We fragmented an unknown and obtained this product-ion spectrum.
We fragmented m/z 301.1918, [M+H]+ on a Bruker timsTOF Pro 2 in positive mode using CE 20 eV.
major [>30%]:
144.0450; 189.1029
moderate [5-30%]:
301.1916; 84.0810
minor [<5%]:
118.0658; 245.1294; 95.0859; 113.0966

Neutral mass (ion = [M+H]+): 301.1918 - 1.0073 = 300.1845 Da.
My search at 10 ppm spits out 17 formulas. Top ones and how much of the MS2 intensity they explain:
C11H24N8S +0.2 ppm, 15%
C9H26FN6O2P +2.1 ppm, 42%
C18H24N2O2 +2.5 ppm, 100%
C8H22F2N8O2 +3.8 ppm, 42%
C13H25ClN6 +5.3 ppm, 96%
Since C18H24N2O2 explains more fragment intensity than any rival, it was chosen (+2.5 ppm, RDBE 8).
My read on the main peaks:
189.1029 C11H13N2O+, loss of C7H12O
144.0450 C9H6NO+, loss of C9H19NO
118.0658 C8H8N+, loss of C10H17NO2
84.0810 C5H10N+, loss of C13H15NO2
Spectrum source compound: CCN(C(=O)c1ccc2[nH]ccc2c1)C1CCOC(C)(C)C1, C18H24N2O2.
